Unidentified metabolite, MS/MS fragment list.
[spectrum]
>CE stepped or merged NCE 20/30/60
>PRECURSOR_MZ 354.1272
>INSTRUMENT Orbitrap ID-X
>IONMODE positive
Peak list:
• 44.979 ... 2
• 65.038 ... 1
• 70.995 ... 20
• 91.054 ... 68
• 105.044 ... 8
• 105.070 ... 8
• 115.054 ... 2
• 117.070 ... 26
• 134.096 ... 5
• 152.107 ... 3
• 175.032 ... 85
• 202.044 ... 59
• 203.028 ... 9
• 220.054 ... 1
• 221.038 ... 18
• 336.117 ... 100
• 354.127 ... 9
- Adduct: [M+H]+
- Calculate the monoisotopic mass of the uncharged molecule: 353.1198
- State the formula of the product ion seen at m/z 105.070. C8H9+
- Mass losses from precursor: H2O (water) to 336.117
- Characteristic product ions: 91.054 = benzyl/tropylium
- Elemental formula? C19H19N3O2S
- Inferred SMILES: O=C(Cc1csc(-c2ccccn2)n1)NC(CO)Cc1ccccc1
